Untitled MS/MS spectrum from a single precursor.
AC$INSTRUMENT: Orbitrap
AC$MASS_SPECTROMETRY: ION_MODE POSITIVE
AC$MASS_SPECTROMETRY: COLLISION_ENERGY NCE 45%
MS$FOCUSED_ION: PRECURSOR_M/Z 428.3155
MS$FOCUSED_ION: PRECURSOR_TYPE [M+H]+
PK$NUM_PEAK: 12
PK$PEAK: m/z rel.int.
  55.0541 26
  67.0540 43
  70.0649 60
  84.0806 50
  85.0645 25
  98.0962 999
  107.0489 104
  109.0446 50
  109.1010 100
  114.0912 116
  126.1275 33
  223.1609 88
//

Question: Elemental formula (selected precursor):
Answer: C27H42NO3+
Question: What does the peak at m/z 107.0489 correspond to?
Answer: C7H7O+
Question: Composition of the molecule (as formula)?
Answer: C27H41NO3
Question: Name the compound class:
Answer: Lipids and lipid-like molecules > Steroids and steroid derivatives > Steroidal alkaloids
Question: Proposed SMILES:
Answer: CC1=C2CC3C(CC(=O)C4CC(O)CCC43C)C2CCC12OC1CC(C)CNC1C2C
Question: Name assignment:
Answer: Peimisine
